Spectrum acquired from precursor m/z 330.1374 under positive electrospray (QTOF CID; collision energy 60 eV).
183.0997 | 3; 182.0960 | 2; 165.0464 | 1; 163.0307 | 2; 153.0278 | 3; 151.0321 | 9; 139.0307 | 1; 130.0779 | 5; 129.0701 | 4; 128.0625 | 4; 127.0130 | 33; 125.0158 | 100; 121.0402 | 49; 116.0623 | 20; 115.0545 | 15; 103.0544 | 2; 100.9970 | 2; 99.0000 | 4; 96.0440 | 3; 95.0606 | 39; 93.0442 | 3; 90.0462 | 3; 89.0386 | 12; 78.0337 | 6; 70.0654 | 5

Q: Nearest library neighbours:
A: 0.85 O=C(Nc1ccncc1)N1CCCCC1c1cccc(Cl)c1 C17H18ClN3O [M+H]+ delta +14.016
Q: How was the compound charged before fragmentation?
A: [M+H]+
Q: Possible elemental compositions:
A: C15H23NO5S (+1.3 ppm), C18H20ClN3O (+1.9 ppm), C14H24N3O2PS (-7.8 ppm); 44 CHNOPSFCl formulas within 10 ppm
Q: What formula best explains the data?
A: C18H20ClN3O
Q: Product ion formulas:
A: 125.0158 C7H6Cl+; 121.0402 C6H5N2O+; 116.0623 C9H8+; 115.0545 C9H7+; 95.0606 C5H7N2+
Q: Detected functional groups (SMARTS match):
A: urea, benzene ring, pyridine, aryl chloride
Q: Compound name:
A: 2-(4-chlorophenyl)-N-(pyridin-4-yl)azepane-1-carboxamide
Q: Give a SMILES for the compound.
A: O=C(Nc1ccncc1)N1CCCCCC1c1ccc(Cl)cc1
